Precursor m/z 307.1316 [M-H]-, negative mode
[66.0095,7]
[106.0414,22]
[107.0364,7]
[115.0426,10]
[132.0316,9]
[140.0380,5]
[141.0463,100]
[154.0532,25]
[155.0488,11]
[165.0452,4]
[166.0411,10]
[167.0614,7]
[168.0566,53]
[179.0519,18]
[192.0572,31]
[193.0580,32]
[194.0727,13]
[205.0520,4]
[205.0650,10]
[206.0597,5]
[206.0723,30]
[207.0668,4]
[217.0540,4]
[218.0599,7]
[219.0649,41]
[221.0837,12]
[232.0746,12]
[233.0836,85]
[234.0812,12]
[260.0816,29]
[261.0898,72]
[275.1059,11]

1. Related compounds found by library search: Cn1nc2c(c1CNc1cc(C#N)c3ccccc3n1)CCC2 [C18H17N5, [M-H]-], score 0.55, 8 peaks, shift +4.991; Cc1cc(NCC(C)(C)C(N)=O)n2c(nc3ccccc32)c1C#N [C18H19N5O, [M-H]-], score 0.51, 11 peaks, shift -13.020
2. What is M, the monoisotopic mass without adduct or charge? 308.1386
3. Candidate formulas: C16H16N6O (+1.0 ppm), C11H16F4N6 (+5.3 ppm), C12H22ClFN4O2 (-8.6 ppm); 35 CHNOPSFCl formulas within 10 ppm
4. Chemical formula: C16H16N6O
5. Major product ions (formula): 275.1059 C15H11N6-; 261.0898 C14H9N6-; 141.0463 C9H5N2-
6. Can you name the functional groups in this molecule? alcohol; aniline nitrogen; benzene ring; indole; pyrimidine
7. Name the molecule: 2-[5-({5-methyl-[1,2,4]triazolo[1,5-a]pyrimidin-7-yl}amino)-1H-indol-1-yl]ethan-1-ol
8. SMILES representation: Cc1cc(Nc2ccc3c(ccn3CCO)c2)n2ncnc2n1
9. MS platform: Bruker timsTOF Pro 2
10. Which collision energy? 60 eV
11. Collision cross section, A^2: 181.4
